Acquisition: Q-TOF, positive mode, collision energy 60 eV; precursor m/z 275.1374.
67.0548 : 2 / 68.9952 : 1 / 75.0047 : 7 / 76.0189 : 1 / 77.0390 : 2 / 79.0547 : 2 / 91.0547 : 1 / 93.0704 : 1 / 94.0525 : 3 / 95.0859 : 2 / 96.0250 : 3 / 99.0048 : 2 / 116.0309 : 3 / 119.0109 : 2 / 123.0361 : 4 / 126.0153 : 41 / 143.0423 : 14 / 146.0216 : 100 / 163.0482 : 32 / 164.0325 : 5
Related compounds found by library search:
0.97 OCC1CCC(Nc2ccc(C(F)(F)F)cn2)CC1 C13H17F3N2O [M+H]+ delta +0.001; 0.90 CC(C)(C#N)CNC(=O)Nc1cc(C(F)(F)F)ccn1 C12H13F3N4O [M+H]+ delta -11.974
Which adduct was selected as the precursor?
[M+H]+
From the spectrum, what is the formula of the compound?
C13H17F3N2O
Formula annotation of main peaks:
163.0482 C6H6F3N2+, 146.0216 C6H3F3N+, 126.0153 C6H2F2N+
The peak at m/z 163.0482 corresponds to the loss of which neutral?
C7H12O
Any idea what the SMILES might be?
CC(Nc1ccc(C(F)(F)F)cn1)C1CCOCC1
